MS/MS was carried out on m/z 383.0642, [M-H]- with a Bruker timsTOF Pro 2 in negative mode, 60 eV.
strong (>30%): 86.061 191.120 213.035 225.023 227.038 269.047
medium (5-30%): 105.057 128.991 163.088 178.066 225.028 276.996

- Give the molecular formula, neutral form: C17H18ClFN2O3S
- Which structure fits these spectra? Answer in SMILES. CCN(Cc1cccc(NS(=O)(=O)c2cccc(Cl)c2F)c1)C(C)=O
